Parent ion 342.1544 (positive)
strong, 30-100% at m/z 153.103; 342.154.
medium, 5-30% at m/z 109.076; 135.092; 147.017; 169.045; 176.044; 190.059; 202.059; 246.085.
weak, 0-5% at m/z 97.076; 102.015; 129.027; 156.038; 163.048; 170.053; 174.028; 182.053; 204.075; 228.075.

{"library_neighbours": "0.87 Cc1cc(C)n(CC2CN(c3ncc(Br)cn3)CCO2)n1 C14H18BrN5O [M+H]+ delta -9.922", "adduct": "[M+H]+", "candidate_formulas": "C17H22ClF2N3 (+0.3 ppm), C14H25F2NO4S (-0.3 ppm), C15H18F3N5O (+2.3 ppm), C17H24FNO3S (+3.0 ppm), C14H22F3NO5 (+6.2 ppm); 42 CHNOPSFCl formulas within 10 ppm", "formula": "C15H18F3N5O", "precursor_ion": "C15H19F3N5O+", "fragments": "202.059 C8H7F3N3+; 190.059 C7H7F3N3+; 153.103 C8H13N2O+", "rdbe": "8", "smiles": "FC(F)(F)c1ccnc(N2CCOC(Cn3nc(C)cc3C)C2)n1", "instrument": "Bruker timsTOF Pro 2", "collision_energy": "stepped 20/40/60 eV", "ccs": "172.3"}
